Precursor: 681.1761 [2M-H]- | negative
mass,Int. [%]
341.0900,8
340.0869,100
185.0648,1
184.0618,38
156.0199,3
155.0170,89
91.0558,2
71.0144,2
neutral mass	341.0933
formula	C15H19NO6S
fragments	340.0869 C15H18NO6S-; 184.0618 C8H10NO4-; 155.0170 C7H7O2S-
rdbe	7
smiles	C1OCCN(C(=O)CCS(=O)(=O)c2ccc(C)cc2)C1C(=O)O
instrument	Bruker timsTOF Pro 2
collision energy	20/40/60 eV combined
ccs	238.2
